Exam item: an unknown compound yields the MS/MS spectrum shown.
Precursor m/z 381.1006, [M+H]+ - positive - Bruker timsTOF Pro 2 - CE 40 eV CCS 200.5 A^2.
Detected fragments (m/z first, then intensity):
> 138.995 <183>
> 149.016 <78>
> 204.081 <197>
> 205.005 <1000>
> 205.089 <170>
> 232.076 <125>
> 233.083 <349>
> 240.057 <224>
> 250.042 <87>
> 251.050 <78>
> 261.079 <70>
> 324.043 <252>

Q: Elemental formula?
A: C21H17ClN2O3
Q: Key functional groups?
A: amide; benzene ring; furan; aryl chloride
Q: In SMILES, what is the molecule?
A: Clc1ccccc1-c1ccc(C(=O)Nc2cccc(C(=O)NC3CC3)c2)o1
Q: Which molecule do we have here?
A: 5-(2-chlorophenyl)-N-[3-(cyclopropylcarbamoyl)phenyl]furan-2-carboxamide
